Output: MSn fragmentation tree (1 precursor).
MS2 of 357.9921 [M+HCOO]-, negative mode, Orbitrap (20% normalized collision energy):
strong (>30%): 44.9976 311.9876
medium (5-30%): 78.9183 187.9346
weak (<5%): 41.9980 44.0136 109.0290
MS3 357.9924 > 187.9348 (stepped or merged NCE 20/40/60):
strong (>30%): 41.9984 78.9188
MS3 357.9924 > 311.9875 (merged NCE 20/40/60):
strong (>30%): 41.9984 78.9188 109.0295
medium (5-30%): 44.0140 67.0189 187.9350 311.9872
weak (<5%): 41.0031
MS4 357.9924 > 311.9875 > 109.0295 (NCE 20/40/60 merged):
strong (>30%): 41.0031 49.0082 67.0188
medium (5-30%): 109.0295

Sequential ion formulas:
C13H13BrNO6- -(C8H10O4)-> C5H3BrNO2-
C13H13BrNO6- -(CH2O2)-> C12H11BrNO4- -(C6H6BrNO2)-> C6H5O2-
Question: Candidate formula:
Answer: C12H12BrNO4
Question: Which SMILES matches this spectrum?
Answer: O=C(NCCC(O)c1ccco1)c1ccc(Br)o1
